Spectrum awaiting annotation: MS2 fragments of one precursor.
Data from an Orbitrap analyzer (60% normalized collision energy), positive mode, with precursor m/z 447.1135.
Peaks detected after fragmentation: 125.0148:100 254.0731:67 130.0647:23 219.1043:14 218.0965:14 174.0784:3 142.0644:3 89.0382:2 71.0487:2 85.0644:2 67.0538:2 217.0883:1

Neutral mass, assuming [M+H]+: 447.1135 - 1.0073 = 446.1062 Da.
With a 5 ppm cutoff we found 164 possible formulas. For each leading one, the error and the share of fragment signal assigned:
C18H13F3N8O3 -0.1 ppm, 100%
C13H19N8O8P -0.3 ppm, 100%
C22H23ClN2O4S -1.1 ppm, 100%
The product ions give C22H23ClN2O4S and C18H13F3N8O3 the same support; formula: C22H23ClN2O4S (-1.1 ppm, RDBE 12).
Explaining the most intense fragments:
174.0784 C10H10N2O+, loss of C12H14ClO3S
130.0647 C9H8N+, loss of C13H16ClNO4S
125.0148 C7H6Cl+, loss of C15H18N2O4S; chlorobenzyl
Structural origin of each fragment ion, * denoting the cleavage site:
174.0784 *NC(=O)Cn1cc(*)c2ccccc21
130.0647 *Cn1cc(*)c2ccccc21
125.0148 *Cc1ccccc1Cl
Pretty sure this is O=C(Cn1cc(S(=O)(=O)Cc2ccccc2Cl)c2ccccc21)NCC1CCCO1 - formula checks out as C22H23ClN2O4S.
Stereo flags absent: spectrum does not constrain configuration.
